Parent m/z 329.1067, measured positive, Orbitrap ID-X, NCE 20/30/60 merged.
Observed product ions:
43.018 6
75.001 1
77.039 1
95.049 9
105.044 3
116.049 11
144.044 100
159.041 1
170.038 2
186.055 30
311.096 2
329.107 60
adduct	[M+H]+
neutral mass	328.0994
precursor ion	C16H17N4O2S+
fragments	186.055 C11H8NO2+, 144.044 C9H6NO+, 116.049 C8H6N+
formula	C16H16N4O2S
rdbe	11
smiles	Cc1onc(-c2ccccc2)c1C(=O)Nc1nnc(C(C)C)s1
